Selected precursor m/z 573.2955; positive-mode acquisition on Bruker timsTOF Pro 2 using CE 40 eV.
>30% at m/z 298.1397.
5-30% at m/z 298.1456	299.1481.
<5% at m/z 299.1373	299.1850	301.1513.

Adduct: [2M+Na]+
Formula: C16H21NO3
Precursor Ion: C32H42N2NaO6+
